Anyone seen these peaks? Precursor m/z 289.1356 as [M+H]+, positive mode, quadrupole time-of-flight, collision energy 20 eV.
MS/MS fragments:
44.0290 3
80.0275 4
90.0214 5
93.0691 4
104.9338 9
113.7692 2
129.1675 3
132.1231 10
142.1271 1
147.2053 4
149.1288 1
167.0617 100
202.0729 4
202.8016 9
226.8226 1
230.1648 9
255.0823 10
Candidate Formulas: C18H21ClO (+0.8 ppm), C16H17FN2O2 (+3.2 ppm), C16H20N2OS (-4.5 ppm), C10H19F3N2O4 (-4.7 ppm), C9H14F2N8O (+8.5 ppm); 25 CHNOPSFCl formulas within 10 ppm
Formula: C16H17FN2O2
Precursor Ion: C16H18FN2O2+
Smiles: N(C)(C(=O)COc1ccc(C)cc1C)c1ncccc1F
